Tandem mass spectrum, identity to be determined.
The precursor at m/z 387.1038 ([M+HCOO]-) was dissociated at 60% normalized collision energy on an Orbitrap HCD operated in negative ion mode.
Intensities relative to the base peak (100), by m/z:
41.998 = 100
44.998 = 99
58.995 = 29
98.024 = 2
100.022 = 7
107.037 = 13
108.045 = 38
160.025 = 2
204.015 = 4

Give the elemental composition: C15H22N2O3S2
What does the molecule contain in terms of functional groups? alcohol; urea; thioether; benzene ring
Best-matching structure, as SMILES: CCOc1ccccc1NC(=O)NCC1(O)CSCCSC1
